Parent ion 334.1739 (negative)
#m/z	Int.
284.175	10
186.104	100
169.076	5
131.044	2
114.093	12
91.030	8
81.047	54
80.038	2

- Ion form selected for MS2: [M-H]-
- How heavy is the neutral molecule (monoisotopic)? 335.1809
- Determine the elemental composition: C18H23F2N3O
- Structural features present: amide, benzene ring, imidazole
- Write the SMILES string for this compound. C(C)(C)(C)CC(=O)NC(Cc1nccn1C(F)F)c1ccccc1
- What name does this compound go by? N-{2-[1-(difluoromethyl)-1H-imidazol-2-yl]-1-phenylethyl}-3,3-dimethylbutanamide
- Instrument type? Bruker timsTOF Pro 2
- CE: 40 eV
- Collision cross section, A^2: 179.8
